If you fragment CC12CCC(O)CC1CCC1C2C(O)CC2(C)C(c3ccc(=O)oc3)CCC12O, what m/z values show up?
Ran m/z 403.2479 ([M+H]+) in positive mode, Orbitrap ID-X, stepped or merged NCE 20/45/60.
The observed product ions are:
79.054 <35> (C6H7+), 81.070 <34> (C6H9+), 91.054 <32> (C7H7+), 93.070 <39> (C7H9+), 105.070 <48> (C8H9+), 107.085 <55> (C8H11+), 131.086 <37> (C10H11+), 403.250 <100>.
